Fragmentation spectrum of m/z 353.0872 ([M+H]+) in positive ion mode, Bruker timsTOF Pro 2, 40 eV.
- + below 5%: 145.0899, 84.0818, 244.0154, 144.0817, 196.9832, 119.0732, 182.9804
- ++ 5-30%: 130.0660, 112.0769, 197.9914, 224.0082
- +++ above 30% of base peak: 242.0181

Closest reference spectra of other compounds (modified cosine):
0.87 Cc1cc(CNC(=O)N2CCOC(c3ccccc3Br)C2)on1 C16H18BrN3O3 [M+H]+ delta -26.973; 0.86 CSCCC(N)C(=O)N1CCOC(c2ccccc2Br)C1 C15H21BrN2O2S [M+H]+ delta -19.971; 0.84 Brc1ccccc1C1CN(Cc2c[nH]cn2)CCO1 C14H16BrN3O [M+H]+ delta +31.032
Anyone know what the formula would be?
C16H21BrN2O2
Annotated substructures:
amide; primary amine; benzene ring; morpholine; aryl bromide
Resolved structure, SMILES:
NC1CCCC1C(=O)N1CCOC(c2ccccc2Br)C1
Chemical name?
2-[2-(2-bromophenyl)morpholine-4-carbonyl]cyclopentan-1-amine
